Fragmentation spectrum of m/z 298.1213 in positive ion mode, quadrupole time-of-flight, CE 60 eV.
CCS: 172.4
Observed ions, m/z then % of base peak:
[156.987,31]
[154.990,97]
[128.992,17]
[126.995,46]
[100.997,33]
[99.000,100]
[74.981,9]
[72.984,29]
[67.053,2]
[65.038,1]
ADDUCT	[M+H]+
NEUTRAL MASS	297.1132
FORMULA	C15H20ClNO3
GROUPS	amide, alcohol, benzene ring, aryl chloride
SMILES	CC(C)Oc1ccc(C(=O)NC2CC(C)(O)C2)c(Cl)c1
